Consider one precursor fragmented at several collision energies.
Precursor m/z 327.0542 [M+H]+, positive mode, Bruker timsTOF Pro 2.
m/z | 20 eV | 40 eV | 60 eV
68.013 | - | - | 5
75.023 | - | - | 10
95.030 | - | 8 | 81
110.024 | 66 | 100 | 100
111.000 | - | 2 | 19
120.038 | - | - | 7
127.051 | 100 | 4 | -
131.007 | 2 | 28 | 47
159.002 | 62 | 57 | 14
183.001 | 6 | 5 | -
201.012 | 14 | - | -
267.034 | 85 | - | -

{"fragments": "267.034 C12H9ClFN2O2+; 201.012 C9H7ClFO2+; 131.007 C6H5ClF+; 95.030 C6H4F+", "formula": "C14H12ClFN2O4", "smiles": "Cc1ocnc1C(=O)NC(CC(=O)O)c1ccc(Cl)c(F)c1"}
